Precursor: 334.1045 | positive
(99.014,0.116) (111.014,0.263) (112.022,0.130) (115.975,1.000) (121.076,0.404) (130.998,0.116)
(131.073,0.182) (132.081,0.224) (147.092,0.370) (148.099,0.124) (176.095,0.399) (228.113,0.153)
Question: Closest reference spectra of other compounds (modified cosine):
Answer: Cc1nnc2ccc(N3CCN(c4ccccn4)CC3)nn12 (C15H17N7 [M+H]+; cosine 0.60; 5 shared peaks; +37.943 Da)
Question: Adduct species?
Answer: [M+H]+
Question: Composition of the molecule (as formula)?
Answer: C16H19N3OS2
Question: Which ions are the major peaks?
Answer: 176.095 C10H12N2O+, 147.092 C9H11N2+, 121.076 C7H9N2+
Question: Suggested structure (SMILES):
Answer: CSCc1cnc(CNc2ccc3c(c2)CCCC(=O)N3)s1
Question: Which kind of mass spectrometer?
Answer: Orbitrap ID-X
Question: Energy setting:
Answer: NCE 60
